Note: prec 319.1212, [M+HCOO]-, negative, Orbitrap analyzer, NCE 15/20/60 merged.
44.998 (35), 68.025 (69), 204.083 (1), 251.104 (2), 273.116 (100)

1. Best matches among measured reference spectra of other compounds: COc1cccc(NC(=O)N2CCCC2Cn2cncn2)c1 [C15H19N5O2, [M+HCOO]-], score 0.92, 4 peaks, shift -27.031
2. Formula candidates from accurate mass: C14H15FN4O (0.0 ppm), C11H16F2N4O2 (-4.1 ppm), C17H14N4 (+4.2 ppm); 10 CHNOPSFCl formulas within 5 ppm
3. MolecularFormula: C14H15FN4O
4. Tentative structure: c1cc(F)c(C)cc1C(=O)NC1CC(n2cncn2)C1
